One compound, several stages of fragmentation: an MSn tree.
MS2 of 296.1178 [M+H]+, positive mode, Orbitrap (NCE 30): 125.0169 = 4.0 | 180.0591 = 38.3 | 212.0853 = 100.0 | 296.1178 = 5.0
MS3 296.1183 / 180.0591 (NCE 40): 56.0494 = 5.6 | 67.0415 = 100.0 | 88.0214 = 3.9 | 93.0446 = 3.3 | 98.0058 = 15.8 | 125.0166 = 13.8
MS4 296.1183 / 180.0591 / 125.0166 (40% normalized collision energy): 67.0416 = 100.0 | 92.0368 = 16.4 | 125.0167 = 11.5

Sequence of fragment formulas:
C12H18N5O2S+, minus C4H8N2O2 gives C8H10N3S+, minus C3H5N gives C5H5N2S+
Formula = C12H17N5O2S
Smiles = CCc1nsc(N2CC(OC)CC2c2nnc(C)o2)n1
